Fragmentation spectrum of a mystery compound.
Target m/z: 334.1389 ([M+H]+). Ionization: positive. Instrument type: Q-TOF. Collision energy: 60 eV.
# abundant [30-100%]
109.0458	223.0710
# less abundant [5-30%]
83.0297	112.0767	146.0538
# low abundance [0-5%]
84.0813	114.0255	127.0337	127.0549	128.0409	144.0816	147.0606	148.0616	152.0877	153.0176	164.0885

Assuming [M+H]+, what neutral mass results? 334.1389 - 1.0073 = 333.1316 Da.
52 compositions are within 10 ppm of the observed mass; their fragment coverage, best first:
C17H20FN3OS +1.5 ppm, 100%
C14H21F2N3O2S -1.9 ppm, 100%
C15H25FNO2PS -3.4 ppm, 99%
C15H22F2NO3P +3.3 ppm, 98%
Fragment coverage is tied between C17H20FN3OS and C14H21F2N3O2S; the assignment is C17H20FN3OS (+1.5 ppm, RDBE 9).
Fragment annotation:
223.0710 C11H12FN2S+, loss of C6H9NO
112.0767 C6H10NO+, loss of C11H11FN2S
109.0458 C7H6F+, loss of C10H15N3OS; fluorobenzyl
Fragment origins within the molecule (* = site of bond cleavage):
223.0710 *Nc1nc(C)c(Cc2ccccc2F)s1
112.0767 *C(=O)C1CCC(N)C1
109.0458 *Cc1ccccc1F
On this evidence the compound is 3-amino-N-{5-[(2-fluorophenyl)methyl]-4-methyl-1,3-thiazol-2-yl}cyclopentane-1-carboxamide (C17H20FN3OS), SMILES Cc1nc(NC(=O)C2CCC(N)C2)sc1Cc1ccccc1F.
